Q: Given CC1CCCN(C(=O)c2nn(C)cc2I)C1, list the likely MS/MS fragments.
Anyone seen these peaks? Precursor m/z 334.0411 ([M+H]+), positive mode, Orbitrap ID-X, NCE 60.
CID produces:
>30%: [234.936 [C5H4IN2O+]]
5-30%: [80.036 [C4H4N2+] 108.031 [C5H4N2O+]]
<5%: [42.034 [C2H4N+] 53.026 [C3H3N+] 98.096 [C6H12N+]]
